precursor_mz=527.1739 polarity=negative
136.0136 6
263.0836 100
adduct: [2M-H]-
formula: C13H13FN2O3
instrument: Bruker timsTOF Pro 2
collision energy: stepped 20/40/60 eV
ccs: 226.6
